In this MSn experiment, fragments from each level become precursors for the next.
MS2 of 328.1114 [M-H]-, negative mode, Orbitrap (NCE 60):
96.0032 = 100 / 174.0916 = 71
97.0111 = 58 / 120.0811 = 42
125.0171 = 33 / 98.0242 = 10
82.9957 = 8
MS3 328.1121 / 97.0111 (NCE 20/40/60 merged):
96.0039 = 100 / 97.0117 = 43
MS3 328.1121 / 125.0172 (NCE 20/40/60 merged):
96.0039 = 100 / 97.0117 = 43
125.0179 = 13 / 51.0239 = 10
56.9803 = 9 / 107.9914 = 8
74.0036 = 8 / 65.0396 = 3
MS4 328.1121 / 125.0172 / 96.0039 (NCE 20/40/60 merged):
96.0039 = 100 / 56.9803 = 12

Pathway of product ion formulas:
C17H18N3O2S-, minus C12H13NO2 gives C5H5N2S-, minus HN2 gives C5H4S-
Molecular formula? C17H19N3O2S. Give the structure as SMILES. Cc1ccc(NC(=O)CCC(=O)NN=Cc2cccs2)cc1C.
